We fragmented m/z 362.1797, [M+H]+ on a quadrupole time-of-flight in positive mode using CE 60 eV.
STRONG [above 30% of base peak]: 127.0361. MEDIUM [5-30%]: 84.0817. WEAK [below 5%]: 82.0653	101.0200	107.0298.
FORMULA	C18H21F2N5O
FRAGMENTS	127.0361 C7H5F2+; 84.0817 C5H10N+; 82.0653 C5H8N+
SMILES	O=C(c1cn(C2CCNCC2)nn1)N(Cc1ccc(F)cc1F)C1CC1
NAME	N-cyclopropyl-N-[(2,4-difluorophenyl)methyl]-1-(piperidin-4-yl)-1H-1,2,3-triazole-4-carboxamide
